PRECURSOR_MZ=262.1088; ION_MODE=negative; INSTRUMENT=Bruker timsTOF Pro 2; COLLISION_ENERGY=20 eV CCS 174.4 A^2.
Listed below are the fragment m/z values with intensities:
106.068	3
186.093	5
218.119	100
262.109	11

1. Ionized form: [M-H]-
2. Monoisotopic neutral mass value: 263.1158
3. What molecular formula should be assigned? C14H17NO4
4. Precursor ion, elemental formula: C14H16NO4-
5. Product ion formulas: 218.119 C13H16NO2-, 186.093 C12H12NO-, 106.068 C7H8N-
6. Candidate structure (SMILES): COC1CC(C(=O)Nc2ccc(C)c(C(=O)O)c2)C1
